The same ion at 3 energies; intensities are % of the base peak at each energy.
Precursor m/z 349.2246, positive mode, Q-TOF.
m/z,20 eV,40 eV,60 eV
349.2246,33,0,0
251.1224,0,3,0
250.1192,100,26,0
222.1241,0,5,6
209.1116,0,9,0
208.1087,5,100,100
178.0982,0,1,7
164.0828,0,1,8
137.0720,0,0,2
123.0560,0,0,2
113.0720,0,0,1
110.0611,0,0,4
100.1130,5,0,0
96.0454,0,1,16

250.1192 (C12H16N3O3+) rules the low-energy spectrum, and 208.1087 (C10H14N3O2+) rules the high-energy one.
adduct	[M+H]+
fragments	250.1192 C12H16N3O3+, 208.1087 C10H14N3O2+, 96.0454 C5H6NO+
formula	C18H28N4O3
smiles	Cc1nc(N2CCOCC2)[nH]c(=O)c1CCC(=O)N1CCCC1(C)C
